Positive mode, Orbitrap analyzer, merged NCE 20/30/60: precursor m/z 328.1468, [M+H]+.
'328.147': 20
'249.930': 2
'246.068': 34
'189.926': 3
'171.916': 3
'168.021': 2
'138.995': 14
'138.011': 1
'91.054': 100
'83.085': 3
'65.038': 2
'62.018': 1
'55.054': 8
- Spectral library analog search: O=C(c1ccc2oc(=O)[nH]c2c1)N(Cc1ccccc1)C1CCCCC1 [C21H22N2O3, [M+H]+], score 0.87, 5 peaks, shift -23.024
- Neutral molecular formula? C20H22ClNO
- What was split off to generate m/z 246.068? C6H10
- Proposed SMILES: O=C(c1ccc(Cl)cc1)N(Cc1ccccc1)C1CCCCC1
- Name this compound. FPS-ZM1
